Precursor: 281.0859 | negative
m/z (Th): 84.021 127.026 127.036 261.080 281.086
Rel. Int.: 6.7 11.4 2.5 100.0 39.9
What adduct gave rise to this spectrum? [M-H]-. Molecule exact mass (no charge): 282.0928. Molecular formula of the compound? C12H12F2N4O2. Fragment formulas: 261.080 C12H10FN4O2-, 127.026 C3H3N4O2-, 84.021 C2H2N3O-. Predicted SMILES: c1(=O)nc(C(=O)NC(C)Cc2c(F)cccc2F)[nH][nH]1. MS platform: Bruker timsTOF Pro 2. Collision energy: 20 eV. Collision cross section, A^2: 165.8.
